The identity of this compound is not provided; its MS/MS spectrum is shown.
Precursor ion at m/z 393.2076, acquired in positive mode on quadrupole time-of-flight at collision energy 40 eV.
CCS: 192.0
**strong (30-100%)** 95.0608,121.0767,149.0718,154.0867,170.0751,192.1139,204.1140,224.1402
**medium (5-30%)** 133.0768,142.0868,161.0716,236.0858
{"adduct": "[M+H]+", "formula": "C18H28N6O2S", "smiles": "COCCN1C(=O)CC(CNc2nc(C(C)(C)C)ns2)C1c1cnn(C)c1"}
